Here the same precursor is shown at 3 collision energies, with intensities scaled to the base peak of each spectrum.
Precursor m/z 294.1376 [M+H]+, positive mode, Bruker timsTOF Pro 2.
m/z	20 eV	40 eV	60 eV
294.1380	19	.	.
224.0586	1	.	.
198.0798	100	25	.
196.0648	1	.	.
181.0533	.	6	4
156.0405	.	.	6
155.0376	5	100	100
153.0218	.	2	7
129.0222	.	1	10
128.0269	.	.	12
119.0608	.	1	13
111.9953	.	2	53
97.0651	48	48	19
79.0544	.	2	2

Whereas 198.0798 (C9H13ClN3+) is the most intense fragment under gentle conditions, 155.0376 (C7H8ClN2+) prevails under harsh ones.
Annotated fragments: 198.0798 C9H13ClN3+; 155.0376 C7H8ClN2+; 119.0608 C7H7N2+; 111.9953 C5H3ClN+; 97.0651 C6H9O+
Predicted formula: C15H20ClN3O
Proposed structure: CC1(C)CC1C(=O)N1CCN(c2ccc(Cl)cn2)CC1
